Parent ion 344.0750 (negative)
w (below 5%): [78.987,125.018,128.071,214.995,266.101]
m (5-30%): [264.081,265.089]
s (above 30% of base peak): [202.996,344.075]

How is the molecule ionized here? [M-H]-
Determine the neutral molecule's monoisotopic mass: 345.0817
Anyone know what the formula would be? C13H19N3O4S2
Note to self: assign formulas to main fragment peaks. 265.089 C12H15N3O2S-; 264.081 C12H14N3O2S-; 202.996 C6H7N2O2S2-; 125.018 C5H5N2S-
SMILES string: CCOC1CC1C(=O)N1CCc2nc(NS(C)(=O)=O)sc2C1
Name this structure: N-[5-(2-ethoxycyclopropanecarbonyl)-4H,5H,6H,7H-[1,3]thiazolo[5,4-c]pyridin-2-yl]methanesulfonamide
MS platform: Bruker timsTOF Pro 2
Which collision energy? 20 eV
CCS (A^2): 182.2
